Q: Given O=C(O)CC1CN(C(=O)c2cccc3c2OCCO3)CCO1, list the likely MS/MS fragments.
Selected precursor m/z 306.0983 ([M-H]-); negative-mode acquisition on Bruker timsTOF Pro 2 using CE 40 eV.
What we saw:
<peaks>
92.0264 26 C6H4O-;
109.0291 232 C6H5O2-;
135.0449 1000 C8H7O2-;
153.0198 34 C7H5O4-;
159.0329 23 C9H5NO2-;
179.0355 105 C9H7O4-;
188.0709 23 C11H10NO2-;
218.0818 34 C12H12NO3-
</peaks>
